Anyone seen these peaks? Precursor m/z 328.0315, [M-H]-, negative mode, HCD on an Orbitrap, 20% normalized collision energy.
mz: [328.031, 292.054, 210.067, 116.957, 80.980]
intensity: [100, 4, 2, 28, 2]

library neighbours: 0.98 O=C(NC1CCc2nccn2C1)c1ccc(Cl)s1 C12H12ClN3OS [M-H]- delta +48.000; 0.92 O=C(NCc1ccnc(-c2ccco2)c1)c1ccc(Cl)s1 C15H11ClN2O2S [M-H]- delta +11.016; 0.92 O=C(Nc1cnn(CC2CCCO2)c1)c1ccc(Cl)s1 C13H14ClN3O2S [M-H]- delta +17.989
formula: C16H12ClN3OS
fragments: 292.054 C16H10N3OS-, 116.957 C4H2ClS-
rdbe: 12
groups: amide; benzene ring; thiophene; pyrimidine; aryl chloride
smiles: Cc1ccc(-c2ncc(NC(=O)c3ccc(Cl)s3)cn2)cc1
name: 5-chloro-N-[2-(4-methylphenyl)pyrimidin-5-yl]thiophene-2-carboxamide
